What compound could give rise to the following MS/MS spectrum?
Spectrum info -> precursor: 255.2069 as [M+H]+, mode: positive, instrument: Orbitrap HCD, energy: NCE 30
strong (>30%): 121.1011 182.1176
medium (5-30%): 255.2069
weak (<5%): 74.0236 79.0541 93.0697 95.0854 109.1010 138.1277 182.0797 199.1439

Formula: C14H26N2O2
Canonical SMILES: CC(C)(C)OC(=O)NCC12CCC(N)(CC1)CC2
